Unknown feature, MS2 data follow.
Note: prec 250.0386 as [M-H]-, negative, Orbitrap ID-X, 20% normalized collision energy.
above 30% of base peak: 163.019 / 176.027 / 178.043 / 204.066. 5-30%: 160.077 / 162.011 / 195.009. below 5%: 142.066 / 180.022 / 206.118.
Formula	C11H10ClN3O2
Smiles	Cc1c(CC(=O)O)nnn1-c1cccc(Cl)c1
